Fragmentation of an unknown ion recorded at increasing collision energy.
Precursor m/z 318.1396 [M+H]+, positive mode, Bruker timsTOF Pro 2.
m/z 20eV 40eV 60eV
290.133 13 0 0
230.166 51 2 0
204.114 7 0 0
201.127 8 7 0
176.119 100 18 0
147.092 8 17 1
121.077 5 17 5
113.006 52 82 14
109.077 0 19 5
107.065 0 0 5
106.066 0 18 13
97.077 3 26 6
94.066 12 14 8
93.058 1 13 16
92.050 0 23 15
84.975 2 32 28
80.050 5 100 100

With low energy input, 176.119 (C10H14N3+) is the prominent product ion; with high energy input, 80.050 (C5H6N+) is.
Which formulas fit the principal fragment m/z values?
176.119 C10H14N3+, 147.092 C9H11N2+, 121.077 C7H9N2+, 109.077 C6H9N2+, 106.066 C7H8N+, 97.077 C5H9N2+, 94.066 C6H8N+, 93.058 C6H7N+
Elemental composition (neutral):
C15H19N5OS
Any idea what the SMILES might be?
CCc1nnsc1C(=O)N1CCN(Cc2ccncc2)CC1
